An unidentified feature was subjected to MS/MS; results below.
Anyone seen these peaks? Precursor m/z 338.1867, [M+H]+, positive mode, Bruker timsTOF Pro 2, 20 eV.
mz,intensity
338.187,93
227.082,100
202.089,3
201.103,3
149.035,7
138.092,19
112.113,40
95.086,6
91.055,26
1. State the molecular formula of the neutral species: C20H23N3O2
2. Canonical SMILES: O=C(Nc1ccnc(OCc2ccccc2)c1)N1CCCC2(CC2)C1
